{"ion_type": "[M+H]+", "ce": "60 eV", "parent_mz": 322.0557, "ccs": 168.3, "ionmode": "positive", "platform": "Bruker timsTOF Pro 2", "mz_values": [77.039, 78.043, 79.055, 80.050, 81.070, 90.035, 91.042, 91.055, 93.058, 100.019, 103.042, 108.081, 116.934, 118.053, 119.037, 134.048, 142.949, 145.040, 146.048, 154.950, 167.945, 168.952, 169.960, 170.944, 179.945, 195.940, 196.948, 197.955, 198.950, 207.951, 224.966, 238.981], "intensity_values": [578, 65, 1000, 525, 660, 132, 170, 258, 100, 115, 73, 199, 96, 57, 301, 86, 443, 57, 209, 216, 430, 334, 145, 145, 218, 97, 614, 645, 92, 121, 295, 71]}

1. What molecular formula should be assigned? C14H16BrN3O
2. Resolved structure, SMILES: C12CN(c3noc4ccc(Br)cc34)CC1CCC2N
3. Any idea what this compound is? 2-(5-bromo-1,2-benzoxazol-3-yl)-octahydrocyclopenta[c]pyrrol-4-amine
